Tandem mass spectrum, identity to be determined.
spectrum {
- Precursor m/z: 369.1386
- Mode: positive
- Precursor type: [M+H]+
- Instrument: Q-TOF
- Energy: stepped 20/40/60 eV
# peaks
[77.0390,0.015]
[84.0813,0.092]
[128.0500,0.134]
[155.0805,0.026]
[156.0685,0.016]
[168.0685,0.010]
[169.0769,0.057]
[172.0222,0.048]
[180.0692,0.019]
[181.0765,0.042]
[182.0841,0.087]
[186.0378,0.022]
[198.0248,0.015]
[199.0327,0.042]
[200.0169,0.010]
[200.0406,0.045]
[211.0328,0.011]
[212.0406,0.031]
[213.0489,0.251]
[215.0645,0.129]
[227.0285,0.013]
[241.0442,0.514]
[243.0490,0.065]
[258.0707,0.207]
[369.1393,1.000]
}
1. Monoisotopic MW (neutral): 368.1307
2. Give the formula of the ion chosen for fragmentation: C19H21N4O2S+
3. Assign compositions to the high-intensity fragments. 258.0707 C13H12N3OS+; 241.0442 C13H9N2OS+; 215.0645 C12H11N2S+; 213.0489 C12H9N2S+; 84.0813 C5H10N+
4. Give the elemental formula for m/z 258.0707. C13H12N3OS+
5. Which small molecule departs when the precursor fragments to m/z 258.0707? C6H9NO
6. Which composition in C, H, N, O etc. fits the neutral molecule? C19H20N4O2S
7. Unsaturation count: 12
8. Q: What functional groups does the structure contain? amide; lactam; benzene ring; thiophene; pyrazole
9. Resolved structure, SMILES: Cc1nn(-c2ccccc2)c2sc(C(=O)NC3CCCCNC3=O)cc12
10. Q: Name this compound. 3-methyl-N-(2-oxoazepan-3-yl)-1-phenyl-1H-thieno[2,3-c]pyrazole-5-carboxamide
